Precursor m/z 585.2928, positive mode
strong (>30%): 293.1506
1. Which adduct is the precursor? [2M+H]+
2. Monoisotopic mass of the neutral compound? 292.1423
3. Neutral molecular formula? C15H20N2O4
4. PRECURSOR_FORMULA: C30H41N4O8+
5. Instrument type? Bruker timsTOF Pro 2
6. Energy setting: 20 eV
7. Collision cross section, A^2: 229.1
